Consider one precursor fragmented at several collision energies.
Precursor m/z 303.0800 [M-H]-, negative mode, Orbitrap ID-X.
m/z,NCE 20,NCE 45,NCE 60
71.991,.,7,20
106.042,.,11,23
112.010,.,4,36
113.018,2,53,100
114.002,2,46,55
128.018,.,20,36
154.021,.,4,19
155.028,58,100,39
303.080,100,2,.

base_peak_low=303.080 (C15H15N2O3S-); base_peak_high=113.018 (C4H5N2S-)
Label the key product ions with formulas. 155.028 C6H7N2OS-, 154.021 C6H6N2OS-, 128.018 C5H6NOS-, 113.018 C4H5N2S-, 112.010 C4H4N2S-, 106.042 C7H6O-
From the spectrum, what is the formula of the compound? C15H16N2O3S
Write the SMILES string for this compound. COc1ccc(CC(=O)Nc2nc(C)c(C(C)=O)s2)cc1
